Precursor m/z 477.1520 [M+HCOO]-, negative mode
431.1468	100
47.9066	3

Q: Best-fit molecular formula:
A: C22H28N2O3S2
Q: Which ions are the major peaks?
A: 431.1468 C22H27N2O3S2-
Q: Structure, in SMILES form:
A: CCc1ccc(C(C)NS(=O)(=O)c2cc3c(s2)CCN(C(=O)C2CCC2)C3)cc1
Q: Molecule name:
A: 5-CYCLOBUTANECARBONYL-N-[1-(4-ETHYLPHENYL)ETHYL]-4H,5H,6H,7H-THIENO[3,2-C]PYRIDINE-2-SULFONAMIDE
Q: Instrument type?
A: Orbitrap ID-X
Q: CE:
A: 20% (normalized)
